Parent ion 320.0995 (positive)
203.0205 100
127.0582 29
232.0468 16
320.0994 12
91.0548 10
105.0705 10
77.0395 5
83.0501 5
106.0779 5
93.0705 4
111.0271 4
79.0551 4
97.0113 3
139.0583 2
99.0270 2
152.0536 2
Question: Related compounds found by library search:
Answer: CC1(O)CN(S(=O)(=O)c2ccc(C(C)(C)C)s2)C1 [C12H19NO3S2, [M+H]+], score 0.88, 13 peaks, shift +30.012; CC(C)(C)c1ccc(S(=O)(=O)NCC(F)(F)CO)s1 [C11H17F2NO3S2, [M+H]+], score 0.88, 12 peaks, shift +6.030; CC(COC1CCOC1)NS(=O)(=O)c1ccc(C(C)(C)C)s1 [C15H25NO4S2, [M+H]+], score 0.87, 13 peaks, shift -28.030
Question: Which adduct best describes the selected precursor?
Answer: [M+H]+
Question: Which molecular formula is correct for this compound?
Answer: C13H21NO4S2
Question: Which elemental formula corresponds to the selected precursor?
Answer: C13H22NO4S2+
Question: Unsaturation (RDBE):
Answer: 4
Question: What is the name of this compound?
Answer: 5-tert-butyl-N-{[3-(hydroxymethyl)oxetan-3-yl]methyl}thiophene-2-sulfonamide
Question: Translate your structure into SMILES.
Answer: CC(C)(C)c1ccc(S(=O)(=O)NCC2(CO)COC2)s1
Question: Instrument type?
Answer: Bruker timsTOF Pro 2
Question: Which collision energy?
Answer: stepped 20/40/60 eV
Question: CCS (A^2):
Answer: 171.3
